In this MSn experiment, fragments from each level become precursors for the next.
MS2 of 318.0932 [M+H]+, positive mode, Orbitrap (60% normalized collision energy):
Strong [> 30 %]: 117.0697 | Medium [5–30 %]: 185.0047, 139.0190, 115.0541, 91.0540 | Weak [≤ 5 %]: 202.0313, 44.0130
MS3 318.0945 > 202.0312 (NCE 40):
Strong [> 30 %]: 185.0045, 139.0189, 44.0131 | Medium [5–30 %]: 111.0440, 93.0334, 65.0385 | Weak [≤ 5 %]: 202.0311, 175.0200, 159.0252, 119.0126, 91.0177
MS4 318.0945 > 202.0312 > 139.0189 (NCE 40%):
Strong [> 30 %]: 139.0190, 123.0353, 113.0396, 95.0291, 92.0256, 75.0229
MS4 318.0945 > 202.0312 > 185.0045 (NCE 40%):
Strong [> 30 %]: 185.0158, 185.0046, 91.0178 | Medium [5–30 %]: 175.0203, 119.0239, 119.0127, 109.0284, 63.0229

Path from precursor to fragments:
C17H14F2NO3+ -(C9H8)-> C8H6F2NO3+ -(CH2FNO)-> C7H4FO2+
C17H14F2NO3+ -(C9H8)-> C8H6F2NO3+ -(H3N)-> C8H3F2O3+
formula: C17H13F2NO3
smiles: O=C(NC1Cc2ccccc2C1)c1ccc2c(c1)OC(F)(F)O2
